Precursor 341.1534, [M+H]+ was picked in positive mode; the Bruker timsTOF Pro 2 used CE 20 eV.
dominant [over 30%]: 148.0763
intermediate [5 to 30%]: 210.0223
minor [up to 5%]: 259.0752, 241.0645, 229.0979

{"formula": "C16H24N2O4S", "smiles": "CN(C1CCCCC1)S(=O)(=O)Nc1cccc(CCC(=O)O)c1"}
